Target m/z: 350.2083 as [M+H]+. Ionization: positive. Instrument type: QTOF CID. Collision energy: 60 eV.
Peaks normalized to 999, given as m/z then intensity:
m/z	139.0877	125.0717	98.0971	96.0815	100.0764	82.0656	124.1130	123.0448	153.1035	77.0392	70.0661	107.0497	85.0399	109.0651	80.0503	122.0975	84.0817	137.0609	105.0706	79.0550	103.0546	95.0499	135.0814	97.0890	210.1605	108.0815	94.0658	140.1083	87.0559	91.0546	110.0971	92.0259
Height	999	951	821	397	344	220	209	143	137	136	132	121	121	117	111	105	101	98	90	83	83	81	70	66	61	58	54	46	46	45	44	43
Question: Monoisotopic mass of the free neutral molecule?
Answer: 349.2002
Question: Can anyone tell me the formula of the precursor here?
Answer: C18H28N3O4+
Question: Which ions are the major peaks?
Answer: 139.0877 C7H11N2O+; 125.0717 C6H9N2O+; 98.0971 C6H12N+
Question: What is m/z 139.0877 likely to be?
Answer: C7H11N2O+
Question: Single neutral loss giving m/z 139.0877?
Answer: C11H17NO3
Question: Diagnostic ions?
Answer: 77.0392 = phenyl
Question: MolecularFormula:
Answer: C18H27N3O4
Question: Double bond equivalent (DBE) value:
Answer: 7
Question: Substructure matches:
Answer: alcohol, methoxy, tertiary amine, urea, benzene ring, piperidine
Question: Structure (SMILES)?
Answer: COc1ccc(OCC(O)CN2CCC(N3CCNC3=O)CC2)cc1
